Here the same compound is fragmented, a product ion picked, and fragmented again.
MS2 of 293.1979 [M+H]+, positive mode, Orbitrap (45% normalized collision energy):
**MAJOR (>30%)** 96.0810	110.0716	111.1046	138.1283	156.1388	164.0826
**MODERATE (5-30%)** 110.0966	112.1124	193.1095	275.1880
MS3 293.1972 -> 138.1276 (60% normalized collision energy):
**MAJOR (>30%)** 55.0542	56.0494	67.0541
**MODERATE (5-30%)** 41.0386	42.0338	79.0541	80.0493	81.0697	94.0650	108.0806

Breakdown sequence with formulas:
C15H25N4O2+ -(C6H9N3O2)-> C9H16N+
1. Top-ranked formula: C15H24N4O2
2. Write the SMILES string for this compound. Cn1cc(N2CCC(N3CCC(O)C(C)(C)C3)C2=O)cn1
